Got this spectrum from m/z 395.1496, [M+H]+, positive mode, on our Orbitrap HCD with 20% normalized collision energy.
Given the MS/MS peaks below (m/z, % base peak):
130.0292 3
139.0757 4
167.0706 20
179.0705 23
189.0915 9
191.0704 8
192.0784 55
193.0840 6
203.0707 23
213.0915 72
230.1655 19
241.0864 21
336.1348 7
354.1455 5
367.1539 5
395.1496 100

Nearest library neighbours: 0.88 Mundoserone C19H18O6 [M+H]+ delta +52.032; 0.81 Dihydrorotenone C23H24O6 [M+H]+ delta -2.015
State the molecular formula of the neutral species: C23H22O6
Which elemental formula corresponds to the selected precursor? C23H23O6+
Peak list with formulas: 241.0864 C15H13O3+; 213.0915 C14H13O2+; 203.0707 C12H11O3+; 192.0784 C11H12O3+; 191.0704 C11H11O3+; 189.0915 C12H13O2+; 179.0705 C10H11O3+; 167.0706 C9H11O3+
Compound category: Isoflavonoids / Rotenoids
Any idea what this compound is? Deguelin
Proposed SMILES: COc1cc2c(cc1OC)C1C(=O)c3ccc4c(c3OC1CO2)C=CC(C)(C)O4
Anyone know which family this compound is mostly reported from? Fabaceae
